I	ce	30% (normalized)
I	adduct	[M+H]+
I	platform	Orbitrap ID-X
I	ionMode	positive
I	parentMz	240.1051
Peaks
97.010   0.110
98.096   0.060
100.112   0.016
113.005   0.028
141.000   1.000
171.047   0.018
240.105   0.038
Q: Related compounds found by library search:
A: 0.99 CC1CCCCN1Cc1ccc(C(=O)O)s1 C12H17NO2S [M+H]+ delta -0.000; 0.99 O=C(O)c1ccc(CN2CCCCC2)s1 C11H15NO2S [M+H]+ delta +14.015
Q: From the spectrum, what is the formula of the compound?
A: C12H17NO2S
Q: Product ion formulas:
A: 141.000 C6H5O2S+, 98.096 C6H12N+, 97.010 C5H5S+
Q: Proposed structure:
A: CC1CCCN(Cc2ccc(C(=O)O)s2)C1
